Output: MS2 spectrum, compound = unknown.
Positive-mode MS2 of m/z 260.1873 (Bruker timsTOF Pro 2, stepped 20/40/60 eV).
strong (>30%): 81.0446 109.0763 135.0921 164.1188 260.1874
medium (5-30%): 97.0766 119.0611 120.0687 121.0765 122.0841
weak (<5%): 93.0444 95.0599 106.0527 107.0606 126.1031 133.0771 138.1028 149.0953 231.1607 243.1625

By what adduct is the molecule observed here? [M+H]+. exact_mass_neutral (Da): 259.1797. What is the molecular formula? C14H21N5. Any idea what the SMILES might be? CCn1ccnc1CNCC1CCCn2ccnc21.
